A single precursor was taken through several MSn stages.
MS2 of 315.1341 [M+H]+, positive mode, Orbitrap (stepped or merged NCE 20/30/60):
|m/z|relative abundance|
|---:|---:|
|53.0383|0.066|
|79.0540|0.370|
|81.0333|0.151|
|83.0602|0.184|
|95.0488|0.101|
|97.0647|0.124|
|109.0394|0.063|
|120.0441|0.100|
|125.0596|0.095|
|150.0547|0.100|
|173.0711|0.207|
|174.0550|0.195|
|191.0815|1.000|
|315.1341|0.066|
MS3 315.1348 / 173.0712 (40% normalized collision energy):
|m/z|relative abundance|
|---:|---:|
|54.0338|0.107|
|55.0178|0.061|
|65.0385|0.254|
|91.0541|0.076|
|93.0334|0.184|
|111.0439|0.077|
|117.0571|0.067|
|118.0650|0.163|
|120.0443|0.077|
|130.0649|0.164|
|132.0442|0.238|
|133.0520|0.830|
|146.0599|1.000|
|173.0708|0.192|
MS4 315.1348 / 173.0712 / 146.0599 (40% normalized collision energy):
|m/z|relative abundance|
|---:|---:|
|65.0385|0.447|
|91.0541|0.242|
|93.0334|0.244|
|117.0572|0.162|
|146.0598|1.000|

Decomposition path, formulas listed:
C17H19N2O4+, minus C7H10O3 gives C10H9N2O+, minus CHN gives C9H8NO+
Question: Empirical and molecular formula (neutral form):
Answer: C17H18N2O4
Question: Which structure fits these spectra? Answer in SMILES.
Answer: c1ccc2c(c1)OCC(Cc1noc(C3CC4CCC3O4)n1)O2
